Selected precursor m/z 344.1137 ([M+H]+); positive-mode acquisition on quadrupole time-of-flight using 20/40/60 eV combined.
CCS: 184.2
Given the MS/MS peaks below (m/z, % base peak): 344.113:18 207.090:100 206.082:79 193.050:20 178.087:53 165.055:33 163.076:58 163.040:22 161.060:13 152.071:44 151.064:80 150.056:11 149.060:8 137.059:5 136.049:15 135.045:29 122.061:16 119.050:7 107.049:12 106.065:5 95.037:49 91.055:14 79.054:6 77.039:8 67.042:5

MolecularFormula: C18H17NO6. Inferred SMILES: CC(Oc1ccc2c(c1)OCO2)C(=O)Nc1ccc2c(c1)OCCO2. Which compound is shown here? 2-(1,3-dioxaindan-5-yloxy)-N-(2,3-dihydro-1,4-benzodioxin-6-yl)propanamide.
